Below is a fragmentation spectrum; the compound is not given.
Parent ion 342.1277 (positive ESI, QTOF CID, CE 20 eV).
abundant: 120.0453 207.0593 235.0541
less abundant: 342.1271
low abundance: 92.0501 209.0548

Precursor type [M+H]+; M(neutral) = 342.1277 - 1.0073 = 341.1204 Da.
formula_candidates=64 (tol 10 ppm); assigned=C18H19N3O2S; error=+1.8 ppm; rdbe=11
Candidate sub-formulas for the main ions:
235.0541 C11H11N2O2S+, loss of C7H9N
207.0593 C10H11N2OS+, loss of C8H9NO
120.0453 C7H6NO+, loss of C11H14N2OS
Proposed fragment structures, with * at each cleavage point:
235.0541 *C(=O)C1CSCN1C(=O)c1ccc(C)nc1
207.0593 *C1CSCN1C(=O)c1ccc(C)nc1
120.0453 *C(=O)c1ccc(C)nc1
Result: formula C18H19N3O2S, SMILES Cc1cccc(NC(=O)C2CSCN2C(=O)c2ccc(C)nc2)c1
